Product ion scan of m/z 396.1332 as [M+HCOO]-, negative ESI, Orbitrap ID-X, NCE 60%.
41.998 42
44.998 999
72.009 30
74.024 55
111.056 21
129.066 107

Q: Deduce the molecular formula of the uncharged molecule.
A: C17H22ClN3O3
Q: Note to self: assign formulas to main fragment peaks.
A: 129.066 C5H9N2O2-, 74.024 C2H4NO2-, 41.998 CNO-
Q: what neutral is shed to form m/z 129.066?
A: C13H14ClNO3
Q: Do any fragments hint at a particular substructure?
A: 41.998 = cyanate
Q: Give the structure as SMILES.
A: NC(=O)C1CN(C(=O)NCC2(c3ccc(Cl)cc3)CCC2)CCO1
